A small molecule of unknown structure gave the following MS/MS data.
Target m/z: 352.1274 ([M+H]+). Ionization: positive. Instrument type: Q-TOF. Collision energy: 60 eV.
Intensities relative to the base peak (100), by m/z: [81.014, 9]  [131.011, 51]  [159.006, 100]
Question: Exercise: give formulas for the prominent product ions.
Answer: 159.006 C7H2F3O+, 131.011 C6H2F3+
Question: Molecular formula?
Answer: C17H16F3N3O2
Question: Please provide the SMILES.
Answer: Cc1noc(C23CCCC2CN(C(=O)c2c(F)ccc(F)c2F)C3)n1
